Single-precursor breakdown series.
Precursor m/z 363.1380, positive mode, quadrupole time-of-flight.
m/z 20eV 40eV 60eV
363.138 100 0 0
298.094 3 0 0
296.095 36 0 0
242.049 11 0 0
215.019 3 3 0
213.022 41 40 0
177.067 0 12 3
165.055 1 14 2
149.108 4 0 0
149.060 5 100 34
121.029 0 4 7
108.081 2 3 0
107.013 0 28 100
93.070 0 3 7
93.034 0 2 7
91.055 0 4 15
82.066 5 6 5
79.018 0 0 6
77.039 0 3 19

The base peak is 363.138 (C18H23N2O4S+) when the collision energy is low and 107.013 (C6H3O2+) when it is high.
Question: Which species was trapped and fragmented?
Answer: [M+H]+
Question: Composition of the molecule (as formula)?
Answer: C18H22N2O4S
Question: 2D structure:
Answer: O=S(=O)(c1ccc2c(c1)OCCCO2)N1CCC(n2cccc2)CC1
